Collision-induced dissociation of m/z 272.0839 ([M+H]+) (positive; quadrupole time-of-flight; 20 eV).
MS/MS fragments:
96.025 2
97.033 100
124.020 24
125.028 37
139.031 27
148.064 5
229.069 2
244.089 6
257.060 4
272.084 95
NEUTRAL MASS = 271.0757
PRECURSOR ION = C14H11FN3O2+
FRAGMENTS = 257.060 C13H8FN3O2+; 244.089 C13H11FN3O+; 97.033 C5H4FN+
NEUTRAL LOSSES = CH3 (a methyl radical) to 257.060, CO (carbon monoxide) to 244.089
FORMULA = C14H10FN3O2
RDBE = 11
GROUPS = methoxy; benzene ring; pyridine; aryl fluoride
SMILES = c1nccc(-c2nc(-c3ccc(OC)cc3)no2)c1F
